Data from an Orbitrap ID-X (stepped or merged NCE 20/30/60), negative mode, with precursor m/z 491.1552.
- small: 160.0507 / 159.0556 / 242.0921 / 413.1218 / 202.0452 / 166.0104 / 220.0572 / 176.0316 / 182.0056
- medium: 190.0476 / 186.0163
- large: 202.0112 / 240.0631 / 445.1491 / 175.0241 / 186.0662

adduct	[M+HCOO]-
neutral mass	446.1566
precursor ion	C23H22F3N4O5-
fragments	445.1491 C22H20F3N4O3-
neutral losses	CH2O2 (formic acid from the adduct) to 445.1491
formula	C22H21F3N4O3
rdbe	13
groups	amide; methoxy; benzene ring; piperidine; furan; trifluoromethyl
smiles	COc1ccc(C(F)(F)F)cc1NC(=O)C1CCCN(c2ccc(-c3ccco3)nn2)C1
